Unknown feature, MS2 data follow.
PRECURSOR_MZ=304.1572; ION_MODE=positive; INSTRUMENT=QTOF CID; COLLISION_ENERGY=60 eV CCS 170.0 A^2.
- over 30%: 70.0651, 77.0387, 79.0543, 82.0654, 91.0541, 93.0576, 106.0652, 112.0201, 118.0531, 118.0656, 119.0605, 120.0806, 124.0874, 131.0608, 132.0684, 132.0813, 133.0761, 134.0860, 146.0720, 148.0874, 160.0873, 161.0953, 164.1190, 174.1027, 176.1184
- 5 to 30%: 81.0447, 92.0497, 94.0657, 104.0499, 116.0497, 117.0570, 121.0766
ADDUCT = [M+H]+
FORMULA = C15H18FN5O
NAME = 6-[1-(4-fluoro-1H-pyrrole-2-carbonyl)pyrrolidin-2-yl]-N,N-dimethylpyridazin-3-amine
SMILES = CN(C)c1ccc(C2CCCN2C(=O)c2cc(F)c[nH]2)nn1
